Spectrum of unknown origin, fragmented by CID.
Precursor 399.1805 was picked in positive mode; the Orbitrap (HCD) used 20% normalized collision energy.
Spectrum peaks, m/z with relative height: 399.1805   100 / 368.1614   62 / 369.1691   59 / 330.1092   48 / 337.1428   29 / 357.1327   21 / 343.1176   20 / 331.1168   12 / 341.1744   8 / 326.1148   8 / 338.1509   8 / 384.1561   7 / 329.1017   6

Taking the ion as [M+H-H2O]+, the neutral mass is 399.1805 + 17.0033 = 416.1838 Da.
Candidates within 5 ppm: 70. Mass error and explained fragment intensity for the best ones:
C23H28O7 +0.7 ppm, 100%
C11H29ClN10O3S +1.1 ppm, 100%
C21H30F2O4S +1.2 ppm, 100%
C18H29ClN4O5 +2.7 ppm, 91%
Fragment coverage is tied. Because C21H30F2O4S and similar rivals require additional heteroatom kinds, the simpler C23H28O7 is chosen (+0.7 ppm; RDBE 10).
Breaking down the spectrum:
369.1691 C22H25O5+, loss of formaldehyde (CH2O)
368.1614 C22H24O5+, loss of CH3O
357.1327 C20H21O6+, loss of C3H6
337.1428 C21H21O4+, loss of C2H6O2
330.1092 C18H18O6+, loss of C5H9
These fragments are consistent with Schisandrol B, C23H28O7 (COc1cc2c(c(OC)c1OC)-c1c(cc3c(c1OC)OCO3)CC(C)C(C)(O)C2).
What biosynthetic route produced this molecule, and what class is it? Shikimates and Phenylpropanoids; Lignans; Dibenzocyclooctadienes lignans
Family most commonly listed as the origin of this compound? Schisandraceae
